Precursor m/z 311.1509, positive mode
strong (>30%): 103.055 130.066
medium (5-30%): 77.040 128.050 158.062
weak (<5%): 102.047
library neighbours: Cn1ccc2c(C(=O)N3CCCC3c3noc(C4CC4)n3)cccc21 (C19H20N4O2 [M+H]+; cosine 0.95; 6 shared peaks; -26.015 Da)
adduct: [M+H]+
formula: C17H18N4O2
fragments: 158.062 C10H8NO+, 130.066 C9H8N+, 128.050 C9H6N+, 77.040 C6H5+
smiles: Cc1nc(C2(NC(=O)c3cccc4c3ccn4C)CCC2)no1
instrument: Bruker timsTOF Pro 2
collision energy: 60 eV
ccs: 172.3
